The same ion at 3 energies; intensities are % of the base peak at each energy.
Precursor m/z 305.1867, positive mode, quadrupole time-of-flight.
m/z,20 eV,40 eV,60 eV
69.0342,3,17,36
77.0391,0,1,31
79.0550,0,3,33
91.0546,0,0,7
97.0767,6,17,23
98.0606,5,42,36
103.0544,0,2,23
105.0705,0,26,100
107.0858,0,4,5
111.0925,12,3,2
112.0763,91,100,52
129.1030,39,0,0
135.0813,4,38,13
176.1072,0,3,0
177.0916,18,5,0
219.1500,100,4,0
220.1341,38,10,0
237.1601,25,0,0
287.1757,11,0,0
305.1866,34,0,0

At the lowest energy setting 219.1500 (C13H19N2O+) is the base peak; at the highest, 105.0705 (C8H9+) is.
PRECURSOR_TYPE: [M+H]+. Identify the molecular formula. C17H24N2O3. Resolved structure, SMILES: C(CC(=O)NCCNC(=O)C1CC1)Oc1cc(C)ccc1C.
